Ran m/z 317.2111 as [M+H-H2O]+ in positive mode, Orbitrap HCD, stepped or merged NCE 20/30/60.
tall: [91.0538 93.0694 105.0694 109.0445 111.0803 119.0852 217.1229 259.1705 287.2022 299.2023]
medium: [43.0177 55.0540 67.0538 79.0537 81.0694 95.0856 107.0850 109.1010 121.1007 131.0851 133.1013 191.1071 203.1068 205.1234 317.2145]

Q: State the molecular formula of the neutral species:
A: C20H30O4
Q: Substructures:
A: lactone; alcohol
Q: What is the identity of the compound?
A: Deoxyandrographolide
Q: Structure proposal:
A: CC1=C(CCC2=CCOC2=O)C2(C)CCC(O)C(C)(CO)C2CC1
Q: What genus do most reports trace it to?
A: Andrographis
